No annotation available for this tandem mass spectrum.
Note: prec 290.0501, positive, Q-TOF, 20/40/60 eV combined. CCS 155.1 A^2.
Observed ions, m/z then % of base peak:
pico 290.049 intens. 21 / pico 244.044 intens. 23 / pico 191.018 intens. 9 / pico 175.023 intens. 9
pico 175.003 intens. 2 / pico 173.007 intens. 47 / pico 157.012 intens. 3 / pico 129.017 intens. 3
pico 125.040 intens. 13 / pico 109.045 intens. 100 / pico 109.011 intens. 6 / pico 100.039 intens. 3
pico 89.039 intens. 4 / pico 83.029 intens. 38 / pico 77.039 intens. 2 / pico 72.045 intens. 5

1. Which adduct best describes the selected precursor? [M+H]+
2. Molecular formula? C11H12FNO5S
3. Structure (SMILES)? Cc1cccc(F)c1S(=O)(=O)N1CC(O)(C(=O)O)C1
